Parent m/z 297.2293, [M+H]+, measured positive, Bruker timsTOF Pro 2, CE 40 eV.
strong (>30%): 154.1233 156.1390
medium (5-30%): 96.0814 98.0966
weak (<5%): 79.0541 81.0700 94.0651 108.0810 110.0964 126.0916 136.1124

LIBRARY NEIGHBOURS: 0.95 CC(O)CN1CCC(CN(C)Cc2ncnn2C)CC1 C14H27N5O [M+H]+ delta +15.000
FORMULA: C15H28N4O2
GROUPS: alcohol, tertiary amine, piperidine
SMILES: CCc1nnc(CN(C)CC2CCN(CC(C)O)CC2)o1
